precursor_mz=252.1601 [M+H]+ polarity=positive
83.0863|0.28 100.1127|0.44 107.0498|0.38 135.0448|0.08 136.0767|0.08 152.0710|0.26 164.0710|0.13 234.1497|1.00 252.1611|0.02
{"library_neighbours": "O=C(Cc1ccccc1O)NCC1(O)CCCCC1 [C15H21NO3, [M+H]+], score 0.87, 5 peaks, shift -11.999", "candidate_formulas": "C7H21N7OS (0.0 ppm), C11H22FNO4 (-1.8 ppm), C14H21NO3 (+2.7 ppm); 8 CHNOPSFCl formulas within 10 ppm", "formula": "C14H21NO3", "precursor_ion": "C14H22NO3+", "fragments": "234.1497 C14H20NO2+; 152.0710 C8H10NO2+; 107.0498 C7H7O+; 100.1127 C6H14N+; 83.0863 C6H11+", "smiles": "CC(C)C(O)CCNC(=O)Cc1cccc(O)c1", "instrument": "Bruker timsTOF Pro 2", "collision_energy": "20 eV"}
